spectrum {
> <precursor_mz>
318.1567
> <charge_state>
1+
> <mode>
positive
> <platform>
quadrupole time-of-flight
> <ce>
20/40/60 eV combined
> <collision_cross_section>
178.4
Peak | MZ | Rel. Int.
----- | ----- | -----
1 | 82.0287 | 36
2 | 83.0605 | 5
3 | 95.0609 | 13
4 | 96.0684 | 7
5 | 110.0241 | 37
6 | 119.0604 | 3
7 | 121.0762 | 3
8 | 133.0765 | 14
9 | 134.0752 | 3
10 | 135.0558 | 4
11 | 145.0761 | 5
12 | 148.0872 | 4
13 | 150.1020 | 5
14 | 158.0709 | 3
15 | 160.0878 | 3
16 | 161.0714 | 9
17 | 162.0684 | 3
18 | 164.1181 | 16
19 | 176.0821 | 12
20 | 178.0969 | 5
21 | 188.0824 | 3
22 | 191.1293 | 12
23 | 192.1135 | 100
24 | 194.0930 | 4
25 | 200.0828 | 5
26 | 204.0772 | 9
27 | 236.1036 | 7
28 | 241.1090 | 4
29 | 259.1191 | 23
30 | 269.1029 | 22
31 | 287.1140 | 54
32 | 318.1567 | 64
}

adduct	[M+H]+
neutral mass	317.1488
formula	C15H19N5O3
smiles	Cc1cc(C(=O)NC2CCC(=O)N(C)C2c2ccnn2C)on1
name	3-methyl-N-[(2R,3R)-1-methyl-2-(1-methyl-1H-pyrazol-5-yl)-6-oxopiperidin-3-yl]-1,2-oxazole-5-carboxamide
